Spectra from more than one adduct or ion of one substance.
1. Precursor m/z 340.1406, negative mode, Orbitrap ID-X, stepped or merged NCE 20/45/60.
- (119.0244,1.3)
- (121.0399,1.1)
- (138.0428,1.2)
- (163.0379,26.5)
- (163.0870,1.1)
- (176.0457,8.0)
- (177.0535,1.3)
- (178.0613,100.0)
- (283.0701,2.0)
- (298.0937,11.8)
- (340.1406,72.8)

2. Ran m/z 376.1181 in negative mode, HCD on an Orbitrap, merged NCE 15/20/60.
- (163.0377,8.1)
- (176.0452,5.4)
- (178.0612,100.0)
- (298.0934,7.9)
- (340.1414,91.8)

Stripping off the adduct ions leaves 341.1479 from 340.1406 as [M-H]-, 341.1487 from 376.1181 as [M+Cl]-.
1. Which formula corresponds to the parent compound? C17H19N5O3
2. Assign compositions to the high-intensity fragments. from the [M+Cl]- precursor, 340.1414 C17H18N5O3-; 298.0934 C14H12N5O3-
3. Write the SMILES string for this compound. CCCn1c(C(=O)Nc2cccnc2)cc2c(=O)n(C)c(=O)n(C)c21
